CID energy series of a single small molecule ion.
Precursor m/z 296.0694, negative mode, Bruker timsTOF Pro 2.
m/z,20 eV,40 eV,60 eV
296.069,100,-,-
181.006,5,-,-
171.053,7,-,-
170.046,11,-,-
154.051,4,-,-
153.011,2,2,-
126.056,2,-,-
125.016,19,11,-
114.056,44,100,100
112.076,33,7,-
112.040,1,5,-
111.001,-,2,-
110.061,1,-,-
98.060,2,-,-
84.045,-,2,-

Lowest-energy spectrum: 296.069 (C14H15ClNO4-) on top. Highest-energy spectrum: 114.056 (C5H8NO2-) on top.
PRECURSOR_TYPE:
[M-H]-
Annotate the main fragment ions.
170.046 C7H8NO4-, 125.016 C7H6Cl-, 114.056 C5H8NO2-, 112.076 C6H10NO-
Top-ranked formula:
C14H16ClNO4
Tentative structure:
O=C(O)C1CCCN1C(=O)COCc1ccccc1Cl
